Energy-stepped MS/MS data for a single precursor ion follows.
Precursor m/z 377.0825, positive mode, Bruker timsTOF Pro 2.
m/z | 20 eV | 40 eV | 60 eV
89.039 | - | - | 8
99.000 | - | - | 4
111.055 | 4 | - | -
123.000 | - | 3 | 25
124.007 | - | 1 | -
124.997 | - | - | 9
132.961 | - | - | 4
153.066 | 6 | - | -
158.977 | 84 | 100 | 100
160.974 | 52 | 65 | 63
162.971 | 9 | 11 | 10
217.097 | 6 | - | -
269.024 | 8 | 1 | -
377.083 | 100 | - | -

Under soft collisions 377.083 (C19H19Cl2N2O2+) leads; under hard collisions 158.977 (C7H5Cl2+) leads.
By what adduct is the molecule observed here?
[M+H]+
Which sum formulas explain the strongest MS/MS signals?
158.977 C7H5Cl2+; 123.000 C7H4Cl+
Anyone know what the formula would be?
C19H18Cl2N2O2
Structural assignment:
c1(Cl)ccc(Cn2cc(NC(=O)CC3C=CCC3)ccc2=O)cc1Cl
